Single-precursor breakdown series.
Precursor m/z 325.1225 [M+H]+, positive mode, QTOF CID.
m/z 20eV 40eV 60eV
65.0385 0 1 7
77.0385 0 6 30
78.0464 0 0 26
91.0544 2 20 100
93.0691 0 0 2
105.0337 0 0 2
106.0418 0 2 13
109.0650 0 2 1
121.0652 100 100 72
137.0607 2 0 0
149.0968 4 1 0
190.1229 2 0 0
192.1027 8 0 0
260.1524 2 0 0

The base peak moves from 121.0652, C8H9O+, at the lowest energy to 91.0544, C7H7+, at the highest.
FORMULA: C15H20N2O4S
SMILES: C(c1cccc(OC)c1)S(=O)(=O)C(C)c1nc(CCC)no1
